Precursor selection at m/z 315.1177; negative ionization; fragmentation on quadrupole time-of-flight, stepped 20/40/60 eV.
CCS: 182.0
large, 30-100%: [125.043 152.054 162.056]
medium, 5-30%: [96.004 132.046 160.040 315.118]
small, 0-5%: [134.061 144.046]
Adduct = [M-H]-
Neutral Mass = 316.1245
Formula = C17H20N2O2S
Fragments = 162.056 C9H8NO2-, 152.054 C8H10NS-, 144.046 C9H6NO-, 132.046 C8H6NO-, 96.004 C5H4S-
Smiles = O=C(NCc1cccc(CO)c1)c1scnc1C1CCCC1
